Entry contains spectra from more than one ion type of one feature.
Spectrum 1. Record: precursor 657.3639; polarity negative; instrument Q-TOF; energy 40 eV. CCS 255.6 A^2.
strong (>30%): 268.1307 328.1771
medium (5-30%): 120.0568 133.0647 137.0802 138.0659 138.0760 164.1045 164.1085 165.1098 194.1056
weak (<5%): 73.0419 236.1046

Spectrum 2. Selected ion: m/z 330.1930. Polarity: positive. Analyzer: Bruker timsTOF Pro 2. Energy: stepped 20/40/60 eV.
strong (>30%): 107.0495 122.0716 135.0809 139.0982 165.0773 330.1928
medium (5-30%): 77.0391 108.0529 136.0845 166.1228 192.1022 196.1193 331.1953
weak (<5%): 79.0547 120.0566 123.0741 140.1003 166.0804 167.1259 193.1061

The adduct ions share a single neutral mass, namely 329.1856 from 657.3639 as [2M-H]-, 329.1857 from 330.1930 as [M+H]+.
FORMULA	C17H23N5O2
FRAGMENTS	from the [M+H]+ precursor, 165.0773 C7H9N4O+; 139.0982 C6H11N4+; 135.0809 C9H11O+; 122.0716 C6H8N3+; 107.0495 C7H7O+
SMILES	CC(Cc1ccc(O)cc1)N(C)C(=O)NC1CCCn2ncnc21
